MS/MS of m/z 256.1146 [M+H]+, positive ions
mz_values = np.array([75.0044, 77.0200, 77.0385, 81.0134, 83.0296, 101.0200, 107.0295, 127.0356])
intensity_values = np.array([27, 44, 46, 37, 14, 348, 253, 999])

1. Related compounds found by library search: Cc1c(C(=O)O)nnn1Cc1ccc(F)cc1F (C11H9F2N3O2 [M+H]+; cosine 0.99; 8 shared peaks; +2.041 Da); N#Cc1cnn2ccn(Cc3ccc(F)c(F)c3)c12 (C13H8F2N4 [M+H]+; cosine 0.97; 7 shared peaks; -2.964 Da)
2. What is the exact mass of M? 255.1071
3. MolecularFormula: C13H15F2NO2
4. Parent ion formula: C13H16F2NO2+
5. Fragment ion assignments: 127.0356 C7H5F2+; 107.0295 C7H4F+; 77.0385 C6H5+
6. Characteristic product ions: 77.0385 = phenyl
7. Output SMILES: O=C(O)C1CCCN(Cc2cc(F)ccc2F)C1
8. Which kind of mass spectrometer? Bruker timsTOF Pro 2
9. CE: 60 eV
10. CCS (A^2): 154.2
